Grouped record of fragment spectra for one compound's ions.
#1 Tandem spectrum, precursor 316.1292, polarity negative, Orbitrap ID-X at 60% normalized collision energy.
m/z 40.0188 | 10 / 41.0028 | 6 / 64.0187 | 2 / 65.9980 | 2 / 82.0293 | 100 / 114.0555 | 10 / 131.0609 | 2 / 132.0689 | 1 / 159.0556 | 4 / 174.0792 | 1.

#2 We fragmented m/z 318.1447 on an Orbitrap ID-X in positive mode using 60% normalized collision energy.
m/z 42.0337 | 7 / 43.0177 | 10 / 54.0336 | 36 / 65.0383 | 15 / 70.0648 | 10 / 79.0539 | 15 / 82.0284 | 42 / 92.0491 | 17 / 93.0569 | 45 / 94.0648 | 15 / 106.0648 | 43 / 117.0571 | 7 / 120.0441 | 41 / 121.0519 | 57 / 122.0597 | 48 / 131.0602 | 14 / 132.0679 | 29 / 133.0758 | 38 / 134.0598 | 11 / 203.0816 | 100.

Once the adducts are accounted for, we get 317.1365 from 316.1292 as [M-H]-, 317.1374 from 318.1447 as [M+H]+.
formula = C16H19N3O4
fragments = from the [M+H]+ precursor, 203.0816 C11H11N2O2+, 122.0597 C7H8NO+, 121.0519 C7H7NO+, 106.0648 C7H8N+, 93.0569 C6H7N+
smiles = c1(-n2c(C)cc(C(=O)N3CCCC3C(=O)O)c2C)cc(C)on1
